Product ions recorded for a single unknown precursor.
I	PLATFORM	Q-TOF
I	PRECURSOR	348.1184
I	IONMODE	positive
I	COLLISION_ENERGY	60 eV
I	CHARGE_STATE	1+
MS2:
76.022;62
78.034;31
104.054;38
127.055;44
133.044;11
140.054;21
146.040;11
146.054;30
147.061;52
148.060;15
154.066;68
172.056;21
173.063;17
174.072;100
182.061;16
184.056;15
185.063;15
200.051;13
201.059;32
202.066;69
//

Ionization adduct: [M+H]+
Mass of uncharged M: 347.1104
Proposed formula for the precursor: C17H19FN3O2S+
Assign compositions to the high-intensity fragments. 202.066 C12H9FNO+, 174.072 C11H9FN+, 76.022 C2H6NS+
Elemental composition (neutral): C17H18FN3O2S
Total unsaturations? 10
Q: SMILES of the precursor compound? O=C(NCc1cccnc1Oc1cccc(F)c1)N1CCSCC1
